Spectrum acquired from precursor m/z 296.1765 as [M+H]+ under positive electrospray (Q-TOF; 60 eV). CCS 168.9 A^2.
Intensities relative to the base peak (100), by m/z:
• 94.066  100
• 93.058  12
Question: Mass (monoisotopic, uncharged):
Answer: 295.1685
Question: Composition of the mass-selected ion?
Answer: C18H22N3O+
Question: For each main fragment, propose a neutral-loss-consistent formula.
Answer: 94.066 C6H8N+, 93.058 C6H7N+
Question: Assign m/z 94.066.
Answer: C6H8N+
Question: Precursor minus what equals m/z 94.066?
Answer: C12H14N2O
Question: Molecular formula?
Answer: C18H21N3O
Question: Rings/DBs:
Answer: 10
Question: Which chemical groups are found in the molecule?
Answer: tertiary amine, benzene ring, piperidine
Question: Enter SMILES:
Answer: Cn1cccc1CN1CCCC(c2nc3ccccc3o2)C1
Question: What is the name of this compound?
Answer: 2-{1-[(1-methyl-1H-pyrrol-2-yl)methyl]piperidin-3-yl}-1,3-benzoxazole
